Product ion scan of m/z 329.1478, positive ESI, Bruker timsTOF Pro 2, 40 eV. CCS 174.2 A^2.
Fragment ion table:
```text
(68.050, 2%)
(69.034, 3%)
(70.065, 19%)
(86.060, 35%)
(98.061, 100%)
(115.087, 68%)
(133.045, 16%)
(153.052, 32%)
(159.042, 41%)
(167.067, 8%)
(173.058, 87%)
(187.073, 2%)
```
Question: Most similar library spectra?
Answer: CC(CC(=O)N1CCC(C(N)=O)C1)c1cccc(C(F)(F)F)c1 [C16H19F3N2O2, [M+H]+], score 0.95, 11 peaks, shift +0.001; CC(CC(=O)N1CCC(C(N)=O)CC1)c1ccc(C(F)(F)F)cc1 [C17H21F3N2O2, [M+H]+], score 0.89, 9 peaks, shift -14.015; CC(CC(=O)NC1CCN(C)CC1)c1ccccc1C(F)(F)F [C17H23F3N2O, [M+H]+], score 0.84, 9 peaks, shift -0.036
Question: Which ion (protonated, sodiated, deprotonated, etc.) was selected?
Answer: [M+H]+
Question: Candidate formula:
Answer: C16H19F3N2O2
Question: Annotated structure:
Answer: CC(CC(=O)N1CCC(C(N)=O)C1)c1ccc(C(F)(F)F)cc1
